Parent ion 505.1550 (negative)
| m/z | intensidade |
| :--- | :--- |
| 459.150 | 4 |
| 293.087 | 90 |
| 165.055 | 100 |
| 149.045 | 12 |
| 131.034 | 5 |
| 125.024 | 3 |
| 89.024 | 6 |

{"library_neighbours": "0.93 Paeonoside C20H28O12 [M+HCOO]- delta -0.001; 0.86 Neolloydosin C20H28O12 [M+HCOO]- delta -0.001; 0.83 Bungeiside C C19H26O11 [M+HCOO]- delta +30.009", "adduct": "[M+HCOO]-", "formula": "C20H28O12", "fragments": "293.087 C11H17O9-, 165.055 C9H9O3-, 149.045 C5H9O5-, 131.034 C5H7O4-, 89.024 C3H5O3-", "groups": "ketone; alcohol; methoxy; glycoside; benzene ring", "smiles": "COc1ccc(C(C)=O)c(OC2OC(COC3OCC(O)C(O)C3O)C(O)C(O)C2O)c1", "name": "Paeonolide", "instrument": "Orbitrap ID-X", "collision_energy": "NCE 15%"}
